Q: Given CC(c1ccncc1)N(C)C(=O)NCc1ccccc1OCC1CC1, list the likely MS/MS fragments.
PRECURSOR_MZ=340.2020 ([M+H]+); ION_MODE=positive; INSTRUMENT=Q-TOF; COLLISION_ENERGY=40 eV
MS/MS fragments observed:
mz,intensity,formula
80.0496,13,C5H6N+
91.0545,15,C7H7+
105.0702,12,C8H9+
106.0660,13,C7H8N+
107.0494,16,C7H7O+
119.0496,12,C8H7O+
121.0742,9,
123.0684,18,C7H9NO+
133.0651,18,C9H9O+
135.0921,100,C8H11N2+
146.0731,6,C8H8N3+
180.1134,8,C9H14N3O+
Ion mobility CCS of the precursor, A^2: 185.5
